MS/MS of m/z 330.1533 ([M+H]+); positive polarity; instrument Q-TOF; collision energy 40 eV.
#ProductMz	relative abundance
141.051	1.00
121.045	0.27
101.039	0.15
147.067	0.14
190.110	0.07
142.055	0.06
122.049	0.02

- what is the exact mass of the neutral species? 329.1452
- Identify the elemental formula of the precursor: C17H18F2N5+
- Note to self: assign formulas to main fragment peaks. 141.051 C8H7F2+, 121.045 C8H6F+, 101.039 C8H5+
- Fragment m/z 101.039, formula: C8H5+
- How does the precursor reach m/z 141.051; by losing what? C9H11N5
- What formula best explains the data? C17H17F2N5
- Hydrogen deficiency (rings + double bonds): 11
- Functional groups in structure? tertiary amine; aniline nitrogen; nitrile; benzene ring; piperazine; aryl fluoride
- Write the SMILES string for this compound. CC(c1ccc(F)cc1F)N1CCN(c2nccnc2C#N)CC1
